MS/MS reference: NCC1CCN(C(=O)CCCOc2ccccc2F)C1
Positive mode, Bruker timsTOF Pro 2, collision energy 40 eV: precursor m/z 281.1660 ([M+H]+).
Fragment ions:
              MZ    Abundance (%)       assignment
--------------------------------------------------
         84.0809              100          C5H10N+
        169.1342               76        C9H17N2O+
        101.1073               64         C5H13N2+
         69.0336               15           C4H5O+
        125.0388               12           C10H5+
        140.1084               11         C8H14NO+
        127.0858               11        C6H11N2O+
         86.0613                9          C4H8NO+
         71.0492                7           C4H7O+
         70.0651                7           C4H8N+
         98.0607                6          C5H8NO+
        139.0552                5          C8H8FO+
         82.0660                4           C5H8N+
         99.0905                4         C5H11N2+
        115.0532                3            C9H7+
        153.0714                3         C9H10FO+
        111.0598                3           C7H8F+
         95.0290                2           C6H4F+
         83.0625                2
CCS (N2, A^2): 160.6
